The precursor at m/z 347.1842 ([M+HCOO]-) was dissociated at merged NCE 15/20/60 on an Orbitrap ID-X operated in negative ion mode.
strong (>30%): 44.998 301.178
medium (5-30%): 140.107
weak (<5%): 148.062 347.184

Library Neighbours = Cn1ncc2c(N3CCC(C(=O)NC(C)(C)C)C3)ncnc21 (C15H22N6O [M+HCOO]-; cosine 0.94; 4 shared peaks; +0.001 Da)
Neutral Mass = 302.1855
Candidate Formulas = C17H25F3O (+0.8 ppm), C15H22N6O (+1.6 ppm), C12H23FN6O2 (-2.2 ppm), C15H30N2S2 (+3.2 ppm); 9 CHNOPSFCl formulas within 5 ppm
Formula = C15H22N6O
Fragments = 301.178 C15H21N6O-, 148.062 C6H6N5-, 140.107 C8H14NO-
Name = N-tert-butyl-1-{5-methyl-[1,2,4]triazolo[1,5-a]pyrimidin-7-yl}pyrrolidine-3-carboxamide
Smiles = Cc1cc(N2CCC(C(=O)NC(C)(C)C)C2)n2ncnc2n1
